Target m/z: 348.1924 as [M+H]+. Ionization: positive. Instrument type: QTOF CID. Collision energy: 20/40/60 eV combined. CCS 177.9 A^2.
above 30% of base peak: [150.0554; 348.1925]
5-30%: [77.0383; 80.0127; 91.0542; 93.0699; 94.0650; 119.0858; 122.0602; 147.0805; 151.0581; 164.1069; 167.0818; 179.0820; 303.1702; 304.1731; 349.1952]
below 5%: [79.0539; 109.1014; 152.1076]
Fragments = 303.1702 C17H23N2O3+, 179.0820 C9H11N2O2+, 164.1069 C10H14NO+, 150.0554 C8H8NO2+, 122.0602 C7H8NO+, 119.0858 C9H11+, 91.0542 C7H7+, 80.0127 C4H2NO+
Formula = C18H25N3O4
Rdbe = 8
Smiles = NC(=O)C1CCC(C2CCN(C(=O)c3onc4c3CCCC4)CC2)O1
